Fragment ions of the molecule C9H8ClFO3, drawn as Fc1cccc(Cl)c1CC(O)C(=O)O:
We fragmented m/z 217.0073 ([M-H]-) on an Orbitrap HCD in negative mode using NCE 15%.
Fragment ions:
m/e,Relative
72.9926,6
141.0106,13
153.0105,71
169.0054,99
178.9898,2
197.0002,100
217.0064,7
